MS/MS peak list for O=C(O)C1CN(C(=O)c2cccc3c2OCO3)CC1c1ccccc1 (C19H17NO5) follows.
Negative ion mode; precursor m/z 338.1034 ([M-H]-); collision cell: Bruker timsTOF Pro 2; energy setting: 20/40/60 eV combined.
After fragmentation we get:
Strong	117.0705 164.0351 338.1037
Medium	91.0192 294.1141
Weak	115.0549
